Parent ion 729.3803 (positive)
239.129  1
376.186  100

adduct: [2M+Na]+
formula: C18H23N7O
precursor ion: C36H46N14NaO2+
fragments: 376.186 C18H23N7NaO+
rdbe: 11
smiles: O=C(c1cn(C2CC2)nn1)N1CC(c2nc(C3CC3)n[nH]2)C(C2CC2)C1
instrument: Bruker timsTOF Pro 2
collision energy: 40 eV
ccs: 283.6
